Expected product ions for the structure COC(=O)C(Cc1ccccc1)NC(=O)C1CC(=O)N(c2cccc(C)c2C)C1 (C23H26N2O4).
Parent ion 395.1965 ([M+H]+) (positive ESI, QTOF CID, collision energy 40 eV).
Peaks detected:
**+++, over 30%** 134.097 [C9H12N+]
**++, 5 to 30%** 120.081 [C8H10N+] 146.060 [C9H8NO+] 188.108 [C12H14NO+] 202.086 [C12H12NO2+]
**+, up to 5%** 105.070 [C8H9+] 160.076 [C10H10NO+]
